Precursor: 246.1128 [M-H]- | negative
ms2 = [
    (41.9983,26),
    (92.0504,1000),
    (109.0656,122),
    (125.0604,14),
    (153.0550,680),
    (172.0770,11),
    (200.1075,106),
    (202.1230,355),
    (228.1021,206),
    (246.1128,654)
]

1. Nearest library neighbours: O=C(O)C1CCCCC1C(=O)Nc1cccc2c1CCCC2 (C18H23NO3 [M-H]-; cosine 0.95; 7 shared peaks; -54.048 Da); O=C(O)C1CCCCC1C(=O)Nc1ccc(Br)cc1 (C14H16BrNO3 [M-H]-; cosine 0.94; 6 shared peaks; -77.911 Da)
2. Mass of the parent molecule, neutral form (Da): 247.1208
3. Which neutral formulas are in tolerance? C9H17F4NO2 (+2.2 ppm), C14H17NO3 (-3.1 ppm), C7H14FN7O2 (+3.1 ppm); 6 CHNOPSFCl formulas within 5 ppm
4. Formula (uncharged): C14H17NO3
5. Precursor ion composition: C14H16NO3-
6. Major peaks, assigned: 228.1021 C14H14NO2-; 202.1230 C13H16NO-; 200.1075 C13H14NO-; 153.0550 C8H9O3-; 109.0656 C7H9O-; 92.0504 C6H6N-
7. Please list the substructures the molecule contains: carboxylic acid, amide, benzene ring
8. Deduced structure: O=C(O)C1CCCCC1C(=O)Nc1ccccc1
9. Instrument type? Orbitrap ID-X
10. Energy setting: NCE 20/30/60 merged
